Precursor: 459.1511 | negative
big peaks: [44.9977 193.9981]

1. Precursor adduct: [M+HCOO]-
2. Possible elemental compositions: C19H17F3N8 (+0.2 ppm), C15H28ClF5N2OS (-0.5 ppm), C15H31ClN4O3S2 (+0.7 ppm), C13H22N10O4S (-4.2 ppm), C18H22ClF3N6 (-4.2 ppm); 86 CHNOPSFCl formulas within 5 ppm
3. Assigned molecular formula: C19H17F3N8
4. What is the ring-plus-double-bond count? 14
5. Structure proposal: FC(F)(F)c1nnc2ccc(N3CCCN(c4cnc5ccccc5n4)CC3)nn12
6. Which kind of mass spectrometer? Orbitrap ID-X
7. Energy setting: 60% (normalized)
